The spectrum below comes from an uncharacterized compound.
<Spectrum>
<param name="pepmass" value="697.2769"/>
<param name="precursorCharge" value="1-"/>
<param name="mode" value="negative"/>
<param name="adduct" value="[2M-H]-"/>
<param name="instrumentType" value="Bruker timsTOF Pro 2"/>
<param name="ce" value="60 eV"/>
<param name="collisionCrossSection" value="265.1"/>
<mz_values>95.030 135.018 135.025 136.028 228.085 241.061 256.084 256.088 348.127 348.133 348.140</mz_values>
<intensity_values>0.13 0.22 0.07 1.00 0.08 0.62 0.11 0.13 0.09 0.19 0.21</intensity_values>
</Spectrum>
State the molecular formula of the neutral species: C20H19N3O3. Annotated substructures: amide, benzene ring, pyridine. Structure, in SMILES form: CC(NC(=O)c1ccc(O)nc1)c1ccc(OCc2cccnc2)cc1.
